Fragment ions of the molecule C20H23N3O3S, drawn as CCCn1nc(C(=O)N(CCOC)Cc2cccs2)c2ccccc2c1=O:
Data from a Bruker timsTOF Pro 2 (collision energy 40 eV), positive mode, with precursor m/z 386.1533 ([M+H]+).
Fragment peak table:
> 30 % at m/z 97.0118.
5–30 % at m/z 106.0658	121.0659	180.0817	281.1657.
≤ 5 % at m/z 107.0733	130.0295	149.0605	194.0974	215.0830	254.1180.
CCS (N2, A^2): 272.5
